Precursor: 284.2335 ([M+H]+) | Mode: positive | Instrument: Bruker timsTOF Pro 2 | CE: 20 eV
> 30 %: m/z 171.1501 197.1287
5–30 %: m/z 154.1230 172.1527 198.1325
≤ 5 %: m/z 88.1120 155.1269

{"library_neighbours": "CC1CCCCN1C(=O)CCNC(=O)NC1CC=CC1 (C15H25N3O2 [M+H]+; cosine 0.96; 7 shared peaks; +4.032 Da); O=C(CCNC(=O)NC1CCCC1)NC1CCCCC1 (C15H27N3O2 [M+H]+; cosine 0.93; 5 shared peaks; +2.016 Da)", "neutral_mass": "283.2260", "formula": "C15H29N3O2", "precursor_ion": "C15H30N3O2+", "smiles": "CC(C)C(C)NC(=O)NCCC(=O)N1CCCCCC1"}
